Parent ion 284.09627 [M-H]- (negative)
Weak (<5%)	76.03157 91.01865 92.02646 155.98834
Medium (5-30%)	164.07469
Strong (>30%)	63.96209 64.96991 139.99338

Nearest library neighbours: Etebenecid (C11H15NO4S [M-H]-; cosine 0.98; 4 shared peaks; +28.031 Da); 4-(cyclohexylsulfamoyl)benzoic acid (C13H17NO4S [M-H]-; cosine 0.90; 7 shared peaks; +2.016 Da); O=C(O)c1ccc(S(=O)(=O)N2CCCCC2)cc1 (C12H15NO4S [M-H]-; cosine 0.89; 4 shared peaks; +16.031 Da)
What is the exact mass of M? 285.1035
Identify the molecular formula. C13H19NO4S
Can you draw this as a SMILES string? CCCN(CCC)S(=O)(=O)c1ccc(C(=O)O)cc1
Name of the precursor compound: probenecid
Instrument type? Orbitrap ID-X
CE: 60% (normalized)
